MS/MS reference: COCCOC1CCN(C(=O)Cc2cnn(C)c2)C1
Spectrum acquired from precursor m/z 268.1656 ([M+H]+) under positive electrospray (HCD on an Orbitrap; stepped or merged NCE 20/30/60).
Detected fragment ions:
- Big peaks [above 30% of base peak]: 70.065	95.060	268.166	146.117
- Mid-size peaks [5-30%]: 68.049	192.113	123.055
- Small peaks [below 5%]: 54.034	42.034
